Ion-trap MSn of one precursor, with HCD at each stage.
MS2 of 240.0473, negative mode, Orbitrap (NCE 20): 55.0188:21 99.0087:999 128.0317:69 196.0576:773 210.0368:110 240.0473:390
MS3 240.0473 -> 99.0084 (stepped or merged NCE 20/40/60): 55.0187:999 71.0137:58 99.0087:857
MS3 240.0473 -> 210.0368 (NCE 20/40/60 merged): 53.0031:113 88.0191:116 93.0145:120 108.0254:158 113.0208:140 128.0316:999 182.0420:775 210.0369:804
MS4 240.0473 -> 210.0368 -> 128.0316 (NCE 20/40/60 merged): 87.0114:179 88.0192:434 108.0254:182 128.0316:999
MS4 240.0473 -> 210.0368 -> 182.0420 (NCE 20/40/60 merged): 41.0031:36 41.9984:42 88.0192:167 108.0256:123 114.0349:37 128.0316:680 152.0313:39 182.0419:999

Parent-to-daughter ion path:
C11H8F2NO3- -(C7H5F2N)-> C4H3O3-
C11H8F2NO3- -(CH2O)-> C10H6F2NO2- -(C4H2O2)-> C6H4F2N-
C11H8F2NO3- -(CH2O)-> C10H6F2NO2- -(CO)-> C9H6F2NO-
1. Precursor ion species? [M-H]-
2. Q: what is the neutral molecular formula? C11H9F2NO3
3. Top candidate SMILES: O=C(O)C1CC(=O)N(c2cc(F)cc(F)c2)C1
